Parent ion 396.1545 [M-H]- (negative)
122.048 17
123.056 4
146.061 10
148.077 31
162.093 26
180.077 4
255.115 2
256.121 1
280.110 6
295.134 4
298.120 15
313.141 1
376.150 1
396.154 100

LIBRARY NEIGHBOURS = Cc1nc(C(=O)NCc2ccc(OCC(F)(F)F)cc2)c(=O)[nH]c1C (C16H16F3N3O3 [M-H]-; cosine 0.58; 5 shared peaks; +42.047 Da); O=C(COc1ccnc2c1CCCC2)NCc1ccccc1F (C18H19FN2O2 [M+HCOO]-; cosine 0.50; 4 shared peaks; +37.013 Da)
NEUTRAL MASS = 397.1613
CANDIDATE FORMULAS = C15H28ClN3O7 (+0.5 ppm), C19H22F3N3O3 (+1.1 ppm), C13H23F3N7O2P (+3.7 ppm), C11H24ClN9O5 (+7.3 ppm); 108 CHNOPSFCl formulas within 10 ppm
FORMULA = C19H22F3N3O3
FRAGMENTS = 298.120 C16H16N3O3-; 180.077 C8H10N3O2-; 123.056 C6H7N2O-; 122.048 C6H6N2O-
GROUPS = amide, benzene ring, trifluoromethyl
SMILES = c1(C)cc(CN(C)C(=O)c2nc(C)c(C)[nH]c2=O)cc(C)c1OCC(F)(F)F
INSTRUMENT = Bruker timsTOF Pro 2
COLLISION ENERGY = stepped 20/40/60 eV
CCS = 198.0
